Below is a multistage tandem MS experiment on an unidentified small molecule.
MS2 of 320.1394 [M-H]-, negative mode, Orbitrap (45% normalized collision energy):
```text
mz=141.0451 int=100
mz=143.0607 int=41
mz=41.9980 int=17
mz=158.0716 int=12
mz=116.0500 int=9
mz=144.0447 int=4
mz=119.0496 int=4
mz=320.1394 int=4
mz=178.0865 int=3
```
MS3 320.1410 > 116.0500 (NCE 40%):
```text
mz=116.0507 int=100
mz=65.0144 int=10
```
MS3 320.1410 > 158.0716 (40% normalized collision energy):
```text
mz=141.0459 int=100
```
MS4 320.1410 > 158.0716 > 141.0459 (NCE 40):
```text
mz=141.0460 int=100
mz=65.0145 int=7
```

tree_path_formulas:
C19H18N3O2- -(C11H12N2O2)-> C8H6N-
C19H18N3O2- -(C10H10O2)-> C9H8N3- -(H3N)-> C9H5N2-
formula: C19H19N3O2
smiles: COc1ccc(CCC(=O)NN=Cc2c[nH]c3ccccc23)cc1
